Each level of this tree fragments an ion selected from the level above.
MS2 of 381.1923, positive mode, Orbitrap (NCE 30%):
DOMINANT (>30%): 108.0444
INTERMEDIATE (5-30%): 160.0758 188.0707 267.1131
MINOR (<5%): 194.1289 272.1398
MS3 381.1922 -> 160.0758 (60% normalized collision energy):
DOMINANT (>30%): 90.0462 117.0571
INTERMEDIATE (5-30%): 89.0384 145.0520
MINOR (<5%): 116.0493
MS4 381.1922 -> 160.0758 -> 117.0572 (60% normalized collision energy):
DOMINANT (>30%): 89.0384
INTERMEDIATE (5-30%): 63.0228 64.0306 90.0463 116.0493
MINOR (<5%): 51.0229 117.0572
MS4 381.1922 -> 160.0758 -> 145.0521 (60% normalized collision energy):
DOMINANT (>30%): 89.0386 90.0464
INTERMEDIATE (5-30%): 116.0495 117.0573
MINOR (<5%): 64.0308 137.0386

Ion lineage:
C21H25N4O3+ -(C11H15N3O2)-> C10H10NO+ -(C2H3O)-> C8H7N+
C21H25N4O3+ -(C11H15N3O2)-> C10H10NO+ -(CH3)-> C9H7NO+
1. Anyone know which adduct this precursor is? [M+H]+
2. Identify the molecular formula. C21H24N4O3
3. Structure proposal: c1cc2[nH]cc(CC(=O)N3CCN(C(=O)c4cccn4C)CC3)c2cc1OC
